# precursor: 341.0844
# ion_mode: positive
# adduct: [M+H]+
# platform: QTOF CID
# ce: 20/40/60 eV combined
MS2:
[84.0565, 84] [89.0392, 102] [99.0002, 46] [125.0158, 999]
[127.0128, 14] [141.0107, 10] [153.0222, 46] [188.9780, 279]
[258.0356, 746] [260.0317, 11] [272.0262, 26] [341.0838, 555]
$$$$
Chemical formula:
C14H17ClN4O2S
Assigned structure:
Cc1cc(Cl)ccc1S(=O)(=O)N1CCCC1c1nncn1C
Name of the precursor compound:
3-[1-(4-chloro-2-methylbenzenesulfonyl)pyrrolidin-2-yl]-4-methyl-4H-1,2,4-triazole
